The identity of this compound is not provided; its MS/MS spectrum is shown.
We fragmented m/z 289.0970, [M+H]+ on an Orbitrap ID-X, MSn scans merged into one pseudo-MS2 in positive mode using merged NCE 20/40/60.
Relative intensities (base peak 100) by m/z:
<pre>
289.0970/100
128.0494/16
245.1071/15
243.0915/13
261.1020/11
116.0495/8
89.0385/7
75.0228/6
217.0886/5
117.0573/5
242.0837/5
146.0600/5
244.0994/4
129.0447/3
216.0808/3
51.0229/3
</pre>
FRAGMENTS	261.1020 C17H13N2O+, 245.1071 C17H13N2+, 243.0915 C17H11N2+, 128.0494 C9H6N+, 116.0495 C8H6N+
NEUTRAL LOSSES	CO (carbon monoxide) to 261.1020; CO2 (carbon dioxide) to 245.1071; CH2O2 (formic acid (or H2O + CO)) to 243.0915
FORMULA	C18H12N2O2
RDBE	14
CLASS	Organoheterocyclic compounds > Quinolines and derivatives > Quinoline carboxylic acids
NAME	2-(1H-indol-3-yl)quinoline-4-carboxylic acid
SMILES	O=C(O)c1cc(-c2c[nH]c3ccccc23)nc2ccccc12
